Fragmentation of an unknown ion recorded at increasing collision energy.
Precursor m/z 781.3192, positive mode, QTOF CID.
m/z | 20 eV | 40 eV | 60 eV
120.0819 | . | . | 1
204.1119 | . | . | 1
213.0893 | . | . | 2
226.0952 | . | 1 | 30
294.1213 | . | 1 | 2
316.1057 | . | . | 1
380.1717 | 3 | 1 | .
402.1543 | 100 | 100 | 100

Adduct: [2M+Na]+
Fragments: 402.1543 C20H21N5NaO3+, 226.0952 C11H13N3NaO+
Formula: C20H21N5O3
Smiles: COc1ccccc1-c1nnc(CNc2ccccc2CN2CCNC2=O)o1
Name: 1-{[2-({[5-(2-methoxyphenyl)-1,3,4-oxadiazol-2-yl]methyl}amino)phenyl]methyl}imidazolidin-2-one
